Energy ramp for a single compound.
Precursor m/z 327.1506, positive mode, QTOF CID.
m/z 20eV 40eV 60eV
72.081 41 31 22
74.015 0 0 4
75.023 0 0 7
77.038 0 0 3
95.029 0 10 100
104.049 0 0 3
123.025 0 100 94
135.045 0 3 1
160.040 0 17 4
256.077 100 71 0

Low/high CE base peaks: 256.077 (C15H11FNO2+) / 95.029 (C6H4F+).
adduct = [M+H]+
fragments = 256.077 C15H11FNO2+, 160.040 C9H6NO2+, 123.025 C7H4FO+, 95.029 C6H4F+, 72.081 C4H10N+
formula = C19H19FN2O2
smiles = Cc1cccc(NC(=O)c2cccc(F)c2)c1C(=O)N1CCCC1
